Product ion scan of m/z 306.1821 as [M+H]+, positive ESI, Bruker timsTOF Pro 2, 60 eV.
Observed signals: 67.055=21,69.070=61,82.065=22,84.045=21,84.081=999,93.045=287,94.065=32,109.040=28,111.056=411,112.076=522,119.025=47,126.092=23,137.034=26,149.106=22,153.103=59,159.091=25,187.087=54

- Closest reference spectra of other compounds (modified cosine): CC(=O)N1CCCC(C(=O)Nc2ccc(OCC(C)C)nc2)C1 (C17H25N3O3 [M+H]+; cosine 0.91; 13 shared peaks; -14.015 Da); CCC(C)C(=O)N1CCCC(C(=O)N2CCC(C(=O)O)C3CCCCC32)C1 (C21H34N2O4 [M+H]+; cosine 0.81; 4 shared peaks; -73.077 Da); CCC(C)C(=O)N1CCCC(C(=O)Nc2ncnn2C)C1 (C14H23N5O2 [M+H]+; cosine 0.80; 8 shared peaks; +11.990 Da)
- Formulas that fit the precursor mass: C16H23N3O3 (+2.9 ppm), C13H27N3O3S (-8.2 ppm), C16H26ClF2N (+8.6 ppm); 16 CHNOPSFCl formulas within 10 ppm
- Molecular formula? C16H23N3O3
- Major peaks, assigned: 187.087 C11H11N2O+; 153.103 C8H13N2O+; 119.025 C6H3N2O+; 112.076 C6H10NO+; 111.056 C5H7N2O+; 93.045 C5H5N2+; 84.081 C5H10N+; 69.070 C5H9+
- Informative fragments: 84.081 = tetrahydropyridinium (piperidine type)
- Structure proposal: CCCn1cc(NC(=O)C2CCCN(C(C)=O)C2)ccc1=O
